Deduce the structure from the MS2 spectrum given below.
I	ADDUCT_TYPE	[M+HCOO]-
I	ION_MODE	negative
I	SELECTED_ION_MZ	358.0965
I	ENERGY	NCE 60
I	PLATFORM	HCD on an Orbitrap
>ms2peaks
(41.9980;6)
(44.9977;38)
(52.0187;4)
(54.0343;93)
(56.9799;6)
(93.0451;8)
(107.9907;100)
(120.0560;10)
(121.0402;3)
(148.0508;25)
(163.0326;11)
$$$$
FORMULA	C15H15N5OS
SMILES	Cc1cc(CNC(=O)c2cc(-c3cccs3)nn2C)ncn1
